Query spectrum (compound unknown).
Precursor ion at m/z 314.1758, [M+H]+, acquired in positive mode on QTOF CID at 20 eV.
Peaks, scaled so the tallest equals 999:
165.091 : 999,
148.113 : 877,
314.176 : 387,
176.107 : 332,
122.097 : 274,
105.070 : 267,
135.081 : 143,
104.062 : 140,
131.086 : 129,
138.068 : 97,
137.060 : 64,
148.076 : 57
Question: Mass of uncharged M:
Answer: 313.1678
Question: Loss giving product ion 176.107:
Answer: C8H10O2
Question: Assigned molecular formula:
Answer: C19H23NO3
Question: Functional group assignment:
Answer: amide, methoxy, benzene ring
Question: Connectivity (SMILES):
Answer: COc1cc(C)ccc1OC(C)C(=O)NCCc1ccccc1
